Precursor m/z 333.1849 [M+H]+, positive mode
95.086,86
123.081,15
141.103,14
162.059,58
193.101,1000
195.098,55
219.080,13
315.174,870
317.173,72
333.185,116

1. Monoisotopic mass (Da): 332.1770
2. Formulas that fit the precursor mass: C15H28N2O4S (+1.9 ppm), C21H23F3 (+7.3 ppm), C10H26F2N6O2S (-9.0 ppm), C13H27F3N2O2S (+9.3 ppm); 33 CHNOPSFCl formulas within 10 ppm
3. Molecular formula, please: C15H28N2O4S
4. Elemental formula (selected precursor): C15H29N2O4S+
5. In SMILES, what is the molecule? OC1(CC(=O)N(C)C2CCN(S(C)(=O)=O)CC2)CCCCC1
6. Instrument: Bruker timsTOF Pro 2
7. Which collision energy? 20 eV
8. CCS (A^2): 182.3
